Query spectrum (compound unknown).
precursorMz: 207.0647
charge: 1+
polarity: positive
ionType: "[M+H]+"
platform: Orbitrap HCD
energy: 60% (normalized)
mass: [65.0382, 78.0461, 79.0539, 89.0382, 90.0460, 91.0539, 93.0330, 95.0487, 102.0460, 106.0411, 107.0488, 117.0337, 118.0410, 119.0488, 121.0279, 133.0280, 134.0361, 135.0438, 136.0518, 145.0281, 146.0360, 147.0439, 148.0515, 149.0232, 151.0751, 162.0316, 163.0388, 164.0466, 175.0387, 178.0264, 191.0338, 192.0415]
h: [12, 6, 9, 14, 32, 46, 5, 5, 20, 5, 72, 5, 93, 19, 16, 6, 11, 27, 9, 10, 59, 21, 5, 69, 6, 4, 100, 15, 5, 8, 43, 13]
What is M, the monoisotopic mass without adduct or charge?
206.0579
Deduce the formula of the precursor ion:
C11H11O4+
Annotated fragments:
191.0338 C10H7O4+, 163.0388 C9H7O3+, 149.0232 C8H5O3+, 147.0439 C9H7O2+, 146.0360 C9H6O2+, 135.0438 C8H7O2+, 118.0410 C8H6O+, 102.0460 C8H6+
Product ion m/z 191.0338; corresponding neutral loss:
CH4
Deduce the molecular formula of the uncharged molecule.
C11H10O4
Compound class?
Phenylpropanoids and polyketides > Coumarins and derivatives
Molecular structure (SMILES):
c12oc(=O)ccc1ccc(OC)c2OC
Compound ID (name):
7,8-Dimethoxycoumarin
Family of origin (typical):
Rutaceae
